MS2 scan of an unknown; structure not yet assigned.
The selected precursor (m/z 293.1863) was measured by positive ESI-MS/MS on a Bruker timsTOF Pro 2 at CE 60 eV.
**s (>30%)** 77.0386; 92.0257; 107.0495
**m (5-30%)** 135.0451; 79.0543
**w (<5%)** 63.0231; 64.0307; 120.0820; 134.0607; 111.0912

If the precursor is [M+H]+, then M = 293.1863 - 1.0073 = 292.1790 Da.
Formula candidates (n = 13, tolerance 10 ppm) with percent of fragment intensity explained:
C16H24N2O3 +1.1 ppm, 100%
C11H25ClN6O +4.1 ppm, 35%
C9H21FN8O2 +6.4 ppm, 30%
C14H21FN6 -7.4 ppm, 90%
Under C16H24N2O3, m/z 135.0451 reads as C8H7O2+; under C14H21FN6 it has no valid formula.
Selected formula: C16H24N2O3 (error +1.1 ppm, RDBE 6).
How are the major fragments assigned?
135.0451 C8H7O2+, loss of C8H18N2O; methylenedioxybenzyl or methoxybenzoyl
107.0495 C7H7O+, loss of C9H18N2O2
92.0257 C6H4O+, loss of C10H21N2O2
79.0543 C6H7+, loss of C10H18N2O3
77.0386 C6H5+, loss of C10H20N2O3; phenyl
Our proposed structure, COc1cccc(C(=O)N2CC(C)N(CCO)C(C)C2)c1, matches the formula C16H24N2O3.
